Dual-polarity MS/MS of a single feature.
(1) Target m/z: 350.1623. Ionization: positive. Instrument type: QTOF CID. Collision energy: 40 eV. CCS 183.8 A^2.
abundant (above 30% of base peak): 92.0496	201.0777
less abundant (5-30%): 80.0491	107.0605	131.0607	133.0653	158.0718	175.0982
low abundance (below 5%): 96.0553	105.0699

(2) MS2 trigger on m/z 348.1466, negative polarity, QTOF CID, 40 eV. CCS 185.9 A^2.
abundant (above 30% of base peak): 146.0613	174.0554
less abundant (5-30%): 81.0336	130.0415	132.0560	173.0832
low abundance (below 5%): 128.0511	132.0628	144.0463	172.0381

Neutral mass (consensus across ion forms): 349.1550 from 350.1623 as [M+H]+; 349.1539 from 348.1466 as [M-H]-
Formula: C19H19N5O2
Fragments: from the [M+H]+ precursor, 201.0777 C10H9N4O+; 175.0982 C9H11N4+; 133.0653 C9H9O+; 131.0607 C8H7N2+; 92.0496 C6H6N+
Smiles: O=C(Nc1ccnn1Cc1ccccn1)NC1c2ccccc2CC1O
Name: 3-[(1S,2R)-2-hydroxy-2,3-dihydro-1H-inden-1-yl]-1-{1-[(pyridin-2-yl)methyl]-1H-pyrazol-5-yl}urea
